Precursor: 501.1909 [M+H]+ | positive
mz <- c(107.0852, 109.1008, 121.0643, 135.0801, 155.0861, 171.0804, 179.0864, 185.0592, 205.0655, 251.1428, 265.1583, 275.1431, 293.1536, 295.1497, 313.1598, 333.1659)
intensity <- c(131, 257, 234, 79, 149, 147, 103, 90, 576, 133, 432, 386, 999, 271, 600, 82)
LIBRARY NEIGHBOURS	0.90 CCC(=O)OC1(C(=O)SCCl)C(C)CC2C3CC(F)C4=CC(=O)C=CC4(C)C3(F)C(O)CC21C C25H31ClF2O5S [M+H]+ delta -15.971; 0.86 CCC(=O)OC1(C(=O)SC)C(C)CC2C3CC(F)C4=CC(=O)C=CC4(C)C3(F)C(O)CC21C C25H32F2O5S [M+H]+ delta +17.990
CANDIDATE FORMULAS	C15H32N8O7S2 (+0.2 ppm), C22H29F5O7 (+0.6 ppm), C25H31F3O5S (-1.6 ppm), C23H37Cl2F2O3P (+2.2 ppm); 189 CHNOPSFCl formulas within 5 ppm
FORMULA	C25H31F3O5S
FRAGMENTS	333.1659 C20H23F2O2+, 313.1598 C20H22FO2+, 205.0655 C12H10FO2+, 185.0592 C12H9O2+, 179.0864 C11H12FO+, 121.0643 C8H9O+, 109.1008 C8H13+, 107.0852 C8H11+
SMILES	C12(C)CC(O)C3(F)C(CC(F)C4=CC(=O)C=CC43C)C1CC(C)C2(OC(=O)CC)C(=O)SCF
NAME	Fluticasone propionate
INSTRUMENT	Orbitrap ID-X
COLLISION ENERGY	NCE 20%
